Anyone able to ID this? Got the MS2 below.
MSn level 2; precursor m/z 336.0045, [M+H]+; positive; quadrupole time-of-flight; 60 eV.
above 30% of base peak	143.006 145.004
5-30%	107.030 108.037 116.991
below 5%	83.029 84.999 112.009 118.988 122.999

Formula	C11H11ClFN3O2S2
Smiles	CN(Cc1c(F)cccc1Cl)c1ncc(S(N)(=O)=O)s1
Name	2-{[(2-chloro-6-fluorophenyl)methyl](methyl)amino}-1,3-thiazole-5-sulfonamide
